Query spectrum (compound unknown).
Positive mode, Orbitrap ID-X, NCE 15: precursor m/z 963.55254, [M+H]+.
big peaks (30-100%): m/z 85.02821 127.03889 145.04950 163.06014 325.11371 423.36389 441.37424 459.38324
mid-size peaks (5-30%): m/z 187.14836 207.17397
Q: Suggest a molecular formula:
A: C48H82O19
Q: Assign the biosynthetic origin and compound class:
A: Terpenoids / Triterpenoids
Q: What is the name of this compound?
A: Mogroside III
Q: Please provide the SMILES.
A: C12CC=C3C(CCC(OC4OC(CO)C(O)C(O)C4O)C3(C)C)C1(C)C(O)CC1(C)C(C(C)CCC(OC3OC(COC4OC(CO)C(O)C(O)C4O)C(O)C(O)C3O)C(C)(C)O)CCC21C
Q: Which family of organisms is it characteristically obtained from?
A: Cucurbitaceae
